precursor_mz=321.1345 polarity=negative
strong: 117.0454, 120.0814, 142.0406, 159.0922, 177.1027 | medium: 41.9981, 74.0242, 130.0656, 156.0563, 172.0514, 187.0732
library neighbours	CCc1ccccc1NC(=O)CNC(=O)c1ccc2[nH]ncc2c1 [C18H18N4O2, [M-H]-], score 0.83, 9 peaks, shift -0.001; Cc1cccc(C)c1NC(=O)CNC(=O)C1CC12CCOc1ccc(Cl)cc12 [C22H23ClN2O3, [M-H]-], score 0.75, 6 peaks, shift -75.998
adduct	[M-H]-
formula	C18H18N4O2
fragments	159.0922 C10H11N2-; 120.0814 C8H10N-; 117.0454 C7H5N2-
rdbe	12
smiles	N(C(=O)CNC(=O)c1ccc2[nH]ncc2c1)c1c(C)cccc1C
name	N-(2,6-dimethylphenyl)-2-[(1H-indazol-5-yl)formamido]acetamide
instrument	Orbitrap ID-X
collision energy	60% (normalized)
